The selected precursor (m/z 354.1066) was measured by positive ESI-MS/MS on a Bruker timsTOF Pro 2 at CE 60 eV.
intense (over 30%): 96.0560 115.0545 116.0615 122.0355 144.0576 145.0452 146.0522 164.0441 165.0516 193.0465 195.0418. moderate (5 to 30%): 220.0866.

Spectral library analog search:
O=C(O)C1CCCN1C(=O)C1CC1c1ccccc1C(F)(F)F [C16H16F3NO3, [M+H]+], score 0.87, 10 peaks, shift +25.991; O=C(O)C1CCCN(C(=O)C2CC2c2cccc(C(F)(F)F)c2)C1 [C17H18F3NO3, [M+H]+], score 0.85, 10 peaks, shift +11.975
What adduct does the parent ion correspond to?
[M+H]+
Empirical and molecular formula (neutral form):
C16H14F3N3O3
Determine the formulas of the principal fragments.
195.0418 C11H6F3+; 193.0465 C11H7F2O+; 145.0452 C10H6F+; 115.0545 C9H7+; 96.0560 C4H6N3+
2D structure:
O=C(O)Cn1ccc(NC(=O)C2CC2c2ccccc2C(F)(F)F)n1
